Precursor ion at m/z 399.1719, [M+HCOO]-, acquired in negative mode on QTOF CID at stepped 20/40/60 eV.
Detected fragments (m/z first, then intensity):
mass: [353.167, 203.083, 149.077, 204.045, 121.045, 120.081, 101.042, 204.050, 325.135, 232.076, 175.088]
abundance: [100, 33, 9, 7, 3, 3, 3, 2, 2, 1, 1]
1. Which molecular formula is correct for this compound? C21H23FN2O2
2. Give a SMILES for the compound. Cc1cccc(C)c1NC(=O)CNC(=O)C1(c2cccc(F)c2)CCC1
3. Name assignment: N-(2,6-dimethylphenyl)-2-{[1-(3-fluorophenyl)cyclobutyl]formamido}acetamide
